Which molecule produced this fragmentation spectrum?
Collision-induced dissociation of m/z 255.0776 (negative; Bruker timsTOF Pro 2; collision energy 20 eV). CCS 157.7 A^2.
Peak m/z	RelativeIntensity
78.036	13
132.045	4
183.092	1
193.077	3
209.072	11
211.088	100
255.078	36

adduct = [M-H]-
formula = C14H12N2O3
smiles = Cc1ccc(NC(=O)c2cccnc2)c(C(=O)O)c1
